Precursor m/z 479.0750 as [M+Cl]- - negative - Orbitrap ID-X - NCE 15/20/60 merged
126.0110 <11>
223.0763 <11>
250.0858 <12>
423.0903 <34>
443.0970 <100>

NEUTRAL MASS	444.1052
FORMULA	C23H19ClF2N2O3
FRAGMENTS	443.0970 C23H18ClF2N2O3-; 423.0903 C23H17ClFN2O3-; 223.0763 C15H11O2-
CLASS	Benzene and substituted derivatives / Benzoyl derivatives
SMILES	O=C(Nc1ccc(Cl)cc1)C1CN(C(=O)c2cccc(-c3ccco3)c2)CC(F)(F)C1
